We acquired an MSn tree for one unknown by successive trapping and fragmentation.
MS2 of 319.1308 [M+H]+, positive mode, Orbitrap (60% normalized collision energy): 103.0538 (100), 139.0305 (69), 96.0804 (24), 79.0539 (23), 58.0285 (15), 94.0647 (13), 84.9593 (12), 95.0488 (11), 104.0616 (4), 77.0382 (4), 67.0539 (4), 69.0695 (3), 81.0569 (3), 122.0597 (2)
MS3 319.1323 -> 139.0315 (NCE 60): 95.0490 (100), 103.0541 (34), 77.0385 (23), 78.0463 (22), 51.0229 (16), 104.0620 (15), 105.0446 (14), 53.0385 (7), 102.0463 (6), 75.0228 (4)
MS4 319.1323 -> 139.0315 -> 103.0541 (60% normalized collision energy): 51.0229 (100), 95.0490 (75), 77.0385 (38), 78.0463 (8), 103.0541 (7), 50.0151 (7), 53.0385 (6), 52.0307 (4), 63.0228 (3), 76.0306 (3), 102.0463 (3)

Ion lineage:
C16H20ClN4O+ -(C8H12N4O)-> C8H8Cl+ -(ClH)-> C8H7+
MolecularFormula: C16H19ClN4O. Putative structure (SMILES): CC(c1ccc(Cl)cc1)N(C)C(=O)C1CCc2n[nH]nc2C1.
